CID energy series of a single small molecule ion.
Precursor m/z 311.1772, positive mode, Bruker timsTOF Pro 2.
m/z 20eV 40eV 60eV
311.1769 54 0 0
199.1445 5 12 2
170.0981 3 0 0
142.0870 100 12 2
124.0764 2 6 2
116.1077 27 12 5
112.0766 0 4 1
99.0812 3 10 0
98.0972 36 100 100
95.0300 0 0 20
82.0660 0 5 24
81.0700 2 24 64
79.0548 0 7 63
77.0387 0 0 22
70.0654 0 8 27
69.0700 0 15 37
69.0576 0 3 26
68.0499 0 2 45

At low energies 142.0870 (C7H12NO2+) dominates the spectrum; 98.0972 (C6H12N+) does so at high energies.
adduct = [M+H]+
fragments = 199.1445 C10H19N2O2+, 142.0870 C7H12NO2+, 116.1077 C6H14NO+, 99.0812 C6H11O+, 98.0972 C6H12N+, 95.0300 C6H4F+, 82.0660 C5H8N+, 81.0700 C6H9+
formula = C16H23FN2O3
smiles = CC(COc1ccc(F)cc1)NC(=O)N1CCC(C(C)O)C1
